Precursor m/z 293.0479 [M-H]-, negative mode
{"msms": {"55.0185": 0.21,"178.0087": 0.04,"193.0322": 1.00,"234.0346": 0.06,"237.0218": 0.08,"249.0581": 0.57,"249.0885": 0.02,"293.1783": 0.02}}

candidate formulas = C16H11N2O2P (-2.2 ppm), C17H11ClN2O (-2.8 ppm), C14H14O5S (-3.5 ppm), C14H11FO6 (+4.1 ppm); 32 CHNOPSFCl formulas within 5 ppm
formula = C14H14O5S
class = Benzothiophenes / 1-benzothiophenes
smiles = COc1cc2cc(C(=O)CCC(=O)O)sc2cc1OC
name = MSA-2
instrument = Orbitrap ID-X
collision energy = NCE 20
